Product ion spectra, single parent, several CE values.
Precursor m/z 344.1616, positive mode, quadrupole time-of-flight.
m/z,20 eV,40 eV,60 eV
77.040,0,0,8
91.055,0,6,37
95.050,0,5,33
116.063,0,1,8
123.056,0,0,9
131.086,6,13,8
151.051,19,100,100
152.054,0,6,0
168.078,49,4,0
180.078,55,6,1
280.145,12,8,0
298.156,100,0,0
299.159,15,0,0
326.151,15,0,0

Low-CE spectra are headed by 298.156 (C17H20N3O2+); high-CE spectra are headed by 151.051 (C7H7N2O2+).
Fragmented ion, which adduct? [M+H]+. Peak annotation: 326.151 C18H20N3O3+, 298.156 C17H20N3O2+, 280.145 C17H18N3O+, 180.078 C8H10N3O2+, 168.078 C7H10N3O2+, 151.051 C7H7N2O2+, 131.086 C10H11+, 91.055 C7H7+. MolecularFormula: C18H21N3O4. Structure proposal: CCC(CNC(=O)c1c(C)c(C)n[nH]c1=O)(C(=O)O)c1ccccc1.
